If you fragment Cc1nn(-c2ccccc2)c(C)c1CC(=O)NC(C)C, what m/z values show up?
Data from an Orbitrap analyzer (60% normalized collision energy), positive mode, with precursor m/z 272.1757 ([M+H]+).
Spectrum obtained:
118.0650 8
130.0650 8
143.0729 11
144.0807 36
150.1024 66
151.1102 14
168.0806 7
169.0761 4
170.0838 5
185.1072 100
